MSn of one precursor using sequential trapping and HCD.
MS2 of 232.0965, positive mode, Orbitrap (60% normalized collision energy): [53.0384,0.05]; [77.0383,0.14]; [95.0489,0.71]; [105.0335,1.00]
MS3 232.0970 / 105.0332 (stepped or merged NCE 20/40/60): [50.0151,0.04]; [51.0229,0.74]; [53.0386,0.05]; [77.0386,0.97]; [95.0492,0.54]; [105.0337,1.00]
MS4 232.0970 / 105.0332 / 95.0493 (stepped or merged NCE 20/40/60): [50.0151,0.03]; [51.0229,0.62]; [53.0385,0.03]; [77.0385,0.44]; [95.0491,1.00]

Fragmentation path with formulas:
C13H14NO3+, minus C6H9NO2 gives C7H5O+
- What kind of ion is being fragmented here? [M+H]+
- Which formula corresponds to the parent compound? C13H13NO3
- Which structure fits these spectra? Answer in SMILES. O=C(c1ccccc1)N1CC2CC1(C(=O)O)C2
- Compound: 2-benzoyl-2-azabicyclo[2.1.1]hexane-1-carboxylic acid
